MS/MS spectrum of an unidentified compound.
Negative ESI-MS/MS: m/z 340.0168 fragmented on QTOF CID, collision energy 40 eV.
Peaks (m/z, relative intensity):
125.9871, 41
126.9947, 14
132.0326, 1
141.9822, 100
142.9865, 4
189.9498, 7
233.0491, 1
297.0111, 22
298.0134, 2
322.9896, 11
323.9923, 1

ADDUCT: [M-H]-
FORMULA: C13H12ClN3O4S
GROUPS: phenol, aniline nitrogen, sulfonamide, urea, benzene ring, aryl chloride
SMILES: NC(=O)Nc1cccc(NS(=O)(=O)c2cc(Cl)ccc2O)c1
